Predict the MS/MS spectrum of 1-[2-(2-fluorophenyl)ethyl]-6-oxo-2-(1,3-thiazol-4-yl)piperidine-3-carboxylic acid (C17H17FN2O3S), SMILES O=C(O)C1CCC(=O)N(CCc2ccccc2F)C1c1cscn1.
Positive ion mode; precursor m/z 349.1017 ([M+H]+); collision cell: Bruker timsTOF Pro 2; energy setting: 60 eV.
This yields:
77.039;456 (C6H5+)
97.011;206
98.007;56
103.055;1000 (C8H7+)
104.050;64
109.011;403 (C6H5S+)
111.026;62
123.013;64 (C6H5NS+)
123.061;475 (C8H8F+)
124.022;185 (C6H6NS+)
136.022;307 (C7H6NS+)
138.001;207 (C6H4NOS+)
138.038;74 (C7H8NS+)
164.017;92
168.012;39
192.012;93 (C9H6NO2S+)
CCS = 172.7
